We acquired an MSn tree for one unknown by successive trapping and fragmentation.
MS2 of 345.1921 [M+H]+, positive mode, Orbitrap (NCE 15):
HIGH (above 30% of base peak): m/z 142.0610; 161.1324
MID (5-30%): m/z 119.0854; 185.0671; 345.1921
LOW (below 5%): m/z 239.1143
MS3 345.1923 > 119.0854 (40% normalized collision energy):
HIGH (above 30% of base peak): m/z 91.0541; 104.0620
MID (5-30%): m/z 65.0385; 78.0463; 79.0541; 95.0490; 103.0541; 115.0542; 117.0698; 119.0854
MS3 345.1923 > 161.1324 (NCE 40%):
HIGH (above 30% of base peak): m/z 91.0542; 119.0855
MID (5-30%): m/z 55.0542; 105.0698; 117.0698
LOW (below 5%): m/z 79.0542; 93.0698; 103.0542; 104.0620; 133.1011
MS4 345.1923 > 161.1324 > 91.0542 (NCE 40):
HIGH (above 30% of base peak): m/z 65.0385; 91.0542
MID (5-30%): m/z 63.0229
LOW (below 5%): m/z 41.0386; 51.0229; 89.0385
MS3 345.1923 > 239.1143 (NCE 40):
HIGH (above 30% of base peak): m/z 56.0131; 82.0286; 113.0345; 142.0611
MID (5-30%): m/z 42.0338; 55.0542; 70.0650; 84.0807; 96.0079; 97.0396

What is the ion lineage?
C18H25N4O3+ -(C9H14N4O3)-> C9H11+
C18H25N4O3+ -(C6H8N4O3)-> C12H17+ -(C5H10)-> C7H7+
C18H25N4O3+ -(C8H10)-> C10H15N4O3+
Formula: C18H24N4O3
Smiles: CCc1ccc(C(NC(=O)N2CC3(C2)NC(=O)NC3=O)C(C)C)cc1
